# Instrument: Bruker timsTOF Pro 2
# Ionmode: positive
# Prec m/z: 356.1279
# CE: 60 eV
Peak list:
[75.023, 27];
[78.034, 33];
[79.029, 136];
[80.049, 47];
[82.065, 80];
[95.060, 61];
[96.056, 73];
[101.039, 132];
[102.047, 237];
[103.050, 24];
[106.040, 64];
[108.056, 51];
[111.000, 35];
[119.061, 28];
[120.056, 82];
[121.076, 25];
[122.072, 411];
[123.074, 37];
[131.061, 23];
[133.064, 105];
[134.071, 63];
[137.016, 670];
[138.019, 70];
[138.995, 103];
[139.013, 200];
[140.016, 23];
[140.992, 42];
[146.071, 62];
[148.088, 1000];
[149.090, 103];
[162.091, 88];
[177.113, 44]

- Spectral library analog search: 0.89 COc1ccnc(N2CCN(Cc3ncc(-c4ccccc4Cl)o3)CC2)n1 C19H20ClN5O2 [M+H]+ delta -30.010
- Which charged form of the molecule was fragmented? [M+H]+
- Calc. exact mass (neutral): 355.1200
- Which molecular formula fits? C18H18ClN5O
- Report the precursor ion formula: C18H19ClN5O+
- Fragmentation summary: 148.088 C8H10N3+; 122.072 C6H8N3+; 79.029 C4H3N2+
- In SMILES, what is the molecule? Clc1ccc(-c2cnc(CN3CCN(c4ncccn4)CC3)o2)cc1
